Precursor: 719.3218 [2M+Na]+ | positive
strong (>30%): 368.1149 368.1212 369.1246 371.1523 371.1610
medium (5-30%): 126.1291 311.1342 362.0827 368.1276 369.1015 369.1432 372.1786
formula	C16H23F3N2O3
groups	ester, lactam, methoxy, tertiary amine, pyrrolidine, trifluoromethyl
smiles	COC(=O)C1C2CCCC2CN1C1CCCN(CC(F)(F)F)C1=O
instrument	Bruker timsTOF Pro 2
collision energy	60 eV
ccs	245.1
